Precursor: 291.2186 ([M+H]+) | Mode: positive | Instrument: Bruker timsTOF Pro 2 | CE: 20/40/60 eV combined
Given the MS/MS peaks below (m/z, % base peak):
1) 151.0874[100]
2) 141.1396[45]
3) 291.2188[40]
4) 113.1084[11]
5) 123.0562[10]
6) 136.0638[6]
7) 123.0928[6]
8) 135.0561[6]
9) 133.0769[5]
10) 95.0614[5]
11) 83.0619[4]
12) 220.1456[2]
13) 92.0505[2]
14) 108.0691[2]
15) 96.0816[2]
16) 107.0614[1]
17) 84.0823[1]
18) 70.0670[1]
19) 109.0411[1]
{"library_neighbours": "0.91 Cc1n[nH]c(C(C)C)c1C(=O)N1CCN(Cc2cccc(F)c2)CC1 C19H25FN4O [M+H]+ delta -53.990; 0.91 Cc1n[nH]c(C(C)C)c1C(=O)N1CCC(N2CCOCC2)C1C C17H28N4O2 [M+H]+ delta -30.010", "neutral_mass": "290.2107", "formula": "C16H26N4O", "groups": "amide; tertiary amine; pyrrolidine; pyrazole", "smiles": "Cc1n[nH]c(C(C)C)c1C(=O)N1CCC(N2CCCC2)C1"}
